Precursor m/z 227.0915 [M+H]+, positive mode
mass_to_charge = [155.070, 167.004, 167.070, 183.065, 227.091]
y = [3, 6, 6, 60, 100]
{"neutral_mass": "226.0841", "formula": "C11H14O5", "fragments": "183.065 C9H11O4+; 167.070 C9H11O3+", "class": "Organoheterocyclic compounds > Pyrans > Pyranones and derivatives", "smiles": "Cc1c(O)c2c(oc1=O)C(C)(O)C(C)OC2", "instrument": "Orbitrap ID-X", "collision_energy": "20% (normalized)"}
